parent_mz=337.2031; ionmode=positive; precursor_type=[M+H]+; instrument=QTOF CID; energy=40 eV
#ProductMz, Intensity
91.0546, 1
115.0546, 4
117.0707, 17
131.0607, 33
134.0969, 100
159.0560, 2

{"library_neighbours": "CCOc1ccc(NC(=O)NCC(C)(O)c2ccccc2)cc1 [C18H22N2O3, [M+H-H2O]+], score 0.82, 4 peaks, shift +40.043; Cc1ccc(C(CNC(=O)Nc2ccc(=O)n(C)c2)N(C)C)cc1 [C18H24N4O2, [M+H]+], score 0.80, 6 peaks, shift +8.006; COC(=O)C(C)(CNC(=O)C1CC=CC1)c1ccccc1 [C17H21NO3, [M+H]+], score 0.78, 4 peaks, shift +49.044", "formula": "C20H24N4O", "smiles": "CC(NC(=O)Cc1ccc2cn[nH]c2c1)C(c1ccccc1)N(C)C"}
